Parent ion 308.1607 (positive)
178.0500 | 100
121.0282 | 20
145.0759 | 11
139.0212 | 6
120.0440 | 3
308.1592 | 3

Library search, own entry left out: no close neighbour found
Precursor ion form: [M+H]+
What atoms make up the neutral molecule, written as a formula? C15H21N3O4
Give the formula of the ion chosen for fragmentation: C15H22N3O4+
Interpreted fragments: 178.0500 C9H8NO3+; 121.0282 C7H5O2+; 120.0440 C7H6NO+
Ring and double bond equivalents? 7
Structure, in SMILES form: CN(C)C1CN(C(=O)c2ccc(OCC(N)=O)cc2)CC1O
Instrument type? Orbitrap ID-X
CE: NCE 30
